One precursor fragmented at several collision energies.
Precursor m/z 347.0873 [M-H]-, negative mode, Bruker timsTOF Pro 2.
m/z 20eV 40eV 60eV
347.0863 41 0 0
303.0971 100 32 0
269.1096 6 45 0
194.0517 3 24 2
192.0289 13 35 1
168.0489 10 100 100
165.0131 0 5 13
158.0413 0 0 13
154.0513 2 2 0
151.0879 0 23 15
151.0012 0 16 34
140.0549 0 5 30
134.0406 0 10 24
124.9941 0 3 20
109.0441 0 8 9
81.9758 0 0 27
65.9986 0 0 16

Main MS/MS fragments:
303.0971 C16H16FN2OS-; 194.0517 C9H10N2OS-; 192.0289 C10H7FNS-; 165.0131 C7H5N2OS-; 124.9941 C5H3NOS-; 81.9758 C3NS-; 65.9986 C3NO-
Anyone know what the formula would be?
C17H17FN2O3S
Structure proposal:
O=C(O)C1CCCCN1C(=O)c1cnc(Cc2ccc(F)cc2)s1
Compound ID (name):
(2R)-1-{2-[(4-fluorophenyl)methyl]-1,3-thiazole-5-carbonyl}piperidine-2-carboxylic acid
